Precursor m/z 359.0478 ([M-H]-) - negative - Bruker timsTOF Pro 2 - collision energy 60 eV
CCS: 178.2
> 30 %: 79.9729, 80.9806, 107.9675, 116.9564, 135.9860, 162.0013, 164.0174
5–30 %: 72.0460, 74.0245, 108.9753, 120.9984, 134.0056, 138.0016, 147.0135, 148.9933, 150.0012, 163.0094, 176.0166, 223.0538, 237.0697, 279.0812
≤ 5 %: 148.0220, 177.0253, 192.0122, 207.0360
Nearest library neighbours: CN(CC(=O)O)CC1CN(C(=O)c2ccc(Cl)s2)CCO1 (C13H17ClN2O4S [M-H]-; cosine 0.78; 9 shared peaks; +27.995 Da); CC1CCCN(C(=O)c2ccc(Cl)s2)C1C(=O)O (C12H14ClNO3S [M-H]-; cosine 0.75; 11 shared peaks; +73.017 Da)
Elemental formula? C14H17ClN2O5S
Product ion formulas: 164.0174 C8H6NOS-, 162.0013 C8H4NOS-, 150.0012 C7H4NOS-, 135.9860 C6H2NOS-, 116.9564 C4H2ClS-, 80.9806 C4HS-, 79.9729 C4S-, 72.0460 C3H6NO-
Elucidated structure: CC(=O)N(CC(=O)O)CC1CN(C(=O)c2ccc(Cl)s2)CCO1
